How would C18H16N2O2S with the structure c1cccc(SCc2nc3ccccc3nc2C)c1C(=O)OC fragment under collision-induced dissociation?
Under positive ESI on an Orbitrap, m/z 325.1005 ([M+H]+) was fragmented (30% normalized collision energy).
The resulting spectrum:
157.076(74) C10H9N2+,158.084(22) C10H10N2+,175.087(60),264.072(3) C16H12N2S+,265.080(4) C16H13N2S+,292.067(5) C17H12N2OS+,293.075(100) C17H13N2OS+,307.090(3) C18H15N2OS+,325.099(3) C18H17N2O2S+
